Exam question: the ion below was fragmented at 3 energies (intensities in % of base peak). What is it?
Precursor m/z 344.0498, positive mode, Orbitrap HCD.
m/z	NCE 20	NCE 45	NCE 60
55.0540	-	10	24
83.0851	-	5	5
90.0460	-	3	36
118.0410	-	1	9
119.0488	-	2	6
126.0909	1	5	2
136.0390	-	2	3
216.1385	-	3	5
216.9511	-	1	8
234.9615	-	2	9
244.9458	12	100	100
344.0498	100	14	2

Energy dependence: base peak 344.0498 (C14H19INO+) at low CE -> 244.9458 (C8H6IO+) at high CE.
Adduct:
[M+H]+
Molecular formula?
C14H18INO
Structure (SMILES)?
Cc1ccc(C(=O)N2CCC(C)CC2)cc1I
